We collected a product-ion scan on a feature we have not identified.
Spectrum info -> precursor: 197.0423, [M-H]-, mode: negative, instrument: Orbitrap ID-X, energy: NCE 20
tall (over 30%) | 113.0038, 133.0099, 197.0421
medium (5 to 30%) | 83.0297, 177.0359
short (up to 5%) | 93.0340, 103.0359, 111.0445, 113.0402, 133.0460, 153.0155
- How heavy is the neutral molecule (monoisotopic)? 198.0504
- What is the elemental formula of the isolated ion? C7H8F3O3-
- Which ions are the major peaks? 177.0359 C7H7F2O3-, 133.0099 C5H3F2O2-, 113.0038 C5H2FO2-, 111.0445 C6H7O2-, 103.0359 C5H5F2-
- Can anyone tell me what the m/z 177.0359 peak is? C7H7F2O3-
- Name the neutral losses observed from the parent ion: FH (hydrogen fluoride) to 177.0359
- Give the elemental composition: C7H9F3O3
- From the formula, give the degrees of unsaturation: 2
- Which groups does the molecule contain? carboxylic acid, trifluoromethyl
- Compound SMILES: CC1OCC(C(F)(F)F)C1C(=O)O
